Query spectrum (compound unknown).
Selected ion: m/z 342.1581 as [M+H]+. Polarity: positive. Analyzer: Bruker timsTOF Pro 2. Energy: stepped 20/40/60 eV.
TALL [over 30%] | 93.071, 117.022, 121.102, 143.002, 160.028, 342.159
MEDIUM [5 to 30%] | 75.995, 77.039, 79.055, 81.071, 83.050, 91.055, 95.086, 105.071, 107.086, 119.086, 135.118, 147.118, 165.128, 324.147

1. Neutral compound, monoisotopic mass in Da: 341.1506
2. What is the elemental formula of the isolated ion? C16H25ClN3O3+
3. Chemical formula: C16H24ClN3O3
4. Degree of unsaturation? 6
5. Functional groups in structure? amide, alcohol, pyrazole, aryl chloride
6. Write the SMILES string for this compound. C(NC(=O)c1c(Cl)cnn1C)(C1CCOCC1)C1(CO)CCC1
7. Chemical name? 4-chloro-N-{[1-(hydroxymethyl)cyclobutyl](oxan-4-yl)methyl}-1-methyl-1H-pyrazole-5-carboxamide
